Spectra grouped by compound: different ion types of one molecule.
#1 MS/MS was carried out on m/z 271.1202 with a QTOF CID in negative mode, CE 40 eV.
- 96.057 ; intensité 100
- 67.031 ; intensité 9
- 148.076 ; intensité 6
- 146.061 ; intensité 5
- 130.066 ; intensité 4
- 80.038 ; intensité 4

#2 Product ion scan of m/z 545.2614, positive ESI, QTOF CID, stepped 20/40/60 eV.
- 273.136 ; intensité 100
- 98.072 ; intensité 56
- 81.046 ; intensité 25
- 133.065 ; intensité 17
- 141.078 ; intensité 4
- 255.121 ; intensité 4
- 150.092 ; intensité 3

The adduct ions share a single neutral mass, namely 272.1275 from 271.1202 as [M-H]-, 272.1271 from 545.2614 as [2M+H]+.
Formula: C14H16N4O2
Fragments: from the [M-H]- precursor, 148.076 C9H10NO-, 146.061 C9H8NO-, 130.066 C9H8N-, 96.057 C4H6N3-, 67.031 C3H3N2-
Smiles: O=C(NCc1cc[nH]n1)NC1c2ccccc2CC1O
Name: 3-[(1R,2S)-2-hydroxy-2,3-dihydro-1H-inden-1-yl]-1-[(1H-pyrazol-3-yl)methyl]urea
